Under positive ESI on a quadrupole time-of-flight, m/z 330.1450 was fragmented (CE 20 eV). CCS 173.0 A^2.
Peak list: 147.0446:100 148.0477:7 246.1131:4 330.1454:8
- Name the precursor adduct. [M+H]+
- Best-fit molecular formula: C17H19N3O4
- Assign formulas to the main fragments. 246.1131 C14H16NO3+; 147.0446 C9H7O2+
- Annotated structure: COC1CC(c2nnc(C)o2)N(C(=O)c2cccc3c2OCC3)C1
- Assigned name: 2-[(2R,4R)-1-(2,3-dihydro-1-benzofuran-7-carbonyl)-4-methoxypyrrolidin-2-yl]-5-methyl-1,3,4-oxadiazole
